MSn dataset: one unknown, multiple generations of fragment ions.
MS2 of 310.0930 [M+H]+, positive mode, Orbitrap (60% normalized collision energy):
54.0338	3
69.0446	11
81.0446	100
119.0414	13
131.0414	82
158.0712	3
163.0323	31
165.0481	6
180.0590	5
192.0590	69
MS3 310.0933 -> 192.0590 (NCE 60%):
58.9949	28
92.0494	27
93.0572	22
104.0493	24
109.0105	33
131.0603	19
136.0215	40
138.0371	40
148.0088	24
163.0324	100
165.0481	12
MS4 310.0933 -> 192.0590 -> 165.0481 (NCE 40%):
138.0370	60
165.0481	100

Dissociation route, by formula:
C13H14F2N5S+ -(C4H4F2N2)-> C9H10N3S+ -(CHN)-> C8H9N2S+
What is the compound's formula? C13H13F2N5S. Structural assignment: Cc1sc2ncnc(NCc3nccn3C(F)F)c2c1C.
